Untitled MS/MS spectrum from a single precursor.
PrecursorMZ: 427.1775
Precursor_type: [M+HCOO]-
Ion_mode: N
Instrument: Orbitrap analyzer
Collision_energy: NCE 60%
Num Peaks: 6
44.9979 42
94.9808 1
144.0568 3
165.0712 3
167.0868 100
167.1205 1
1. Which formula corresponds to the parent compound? C24H22N4O
2. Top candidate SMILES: O=C(NCCn1cc(-c2cccnc2)cn1)C(c1ccccc1)c1ccccc1
3. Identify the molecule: 2,2-diphenyl-N-{2-[4-(pyridin-3-yl)-1H-pyrazol-1-yl]ethyl}acetamide
